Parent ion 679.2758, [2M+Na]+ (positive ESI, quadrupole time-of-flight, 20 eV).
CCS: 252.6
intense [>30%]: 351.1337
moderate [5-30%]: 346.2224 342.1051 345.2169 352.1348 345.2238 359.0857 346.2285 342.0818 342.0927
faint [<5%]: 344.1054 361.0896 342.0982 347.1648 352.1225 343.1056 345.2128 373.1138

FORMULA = C18H20N2O4
